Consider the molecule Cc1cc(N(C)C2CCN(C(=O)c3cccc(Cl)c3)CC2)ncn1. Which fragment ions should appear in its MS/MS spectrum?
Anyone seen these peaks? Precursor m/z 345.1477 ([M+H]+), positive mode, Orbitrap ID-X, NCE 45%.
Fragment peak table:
Masse 80.049 Int. 36 (C5H6N+)
Masse 124.086 Int. 652 (C6H10N3+)
Masse 138.994 Int. 999 (C7H4ClO+)
Masse 140.026 Int. 26 (C7H7ClN+)
Masse 152.026 Int. 25 (C8H7ClN+)
Masse 168.021 Int. 33 (C8H7ClNO+)
Masse 170.074 Int. 32
Masse 222.068 Int. 193 (C12H13ClNO+)
Masse 224.121 Int. 81
Masse 345.146 Int. 120 (C18H22ClN4O+)
